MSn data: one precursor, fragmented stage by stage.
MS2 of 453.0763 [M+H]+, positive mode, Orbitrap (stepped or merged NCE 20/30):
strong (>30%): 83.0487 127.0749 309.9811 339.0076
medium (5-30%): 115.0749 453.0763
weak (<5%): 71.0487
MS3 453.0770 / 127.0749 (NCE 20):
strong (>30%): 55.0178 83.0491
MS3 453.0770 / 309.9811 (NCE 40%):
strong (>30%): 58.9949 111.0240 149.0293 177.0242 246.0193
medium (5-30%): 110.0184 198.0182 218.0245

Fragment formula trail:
C17H20F3N2O5S2+, minus C10H9F3N2O3S2 gives C7H11O2+
C17H20F3N2O5S2+, minus C7H13NO2 gives C10H7F3NO3S2+
Q: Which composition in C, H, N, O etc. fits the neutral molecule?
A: C17H19F3N2O5S2
Q: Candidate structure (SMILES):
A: Cc1sc(C)c(S(=O)(=O)N2CCC3(CC2)OCCO3)c1-c1cc(C(F)(F)F)on1
